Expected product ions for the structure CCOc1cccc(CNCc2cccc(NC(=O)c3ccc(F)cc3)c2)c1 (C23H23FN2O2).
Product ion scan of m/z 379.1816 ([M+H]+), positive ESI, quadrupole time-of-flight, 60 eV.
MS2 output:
(65.039) 2
(75.023) 2 (C6H3+)
(77.039) 50 (C6H5+)
(79.055) 31 (C6H7+)
(91.055) 38 (C7H7+)
(95.030) 24 (C6H4F+)
(104.050) 11 (C7H6N+)
(105.070) 4
(107.050) 100 (C7H7O+)
(123.025) 63 (C7H4FO+)
(132.045) 71
(135.081) 29
(165.070) 6
(183.061) 5
(210.072) 3 (C14H9FN+)
(227.074) 4 (C14H10FNO+)
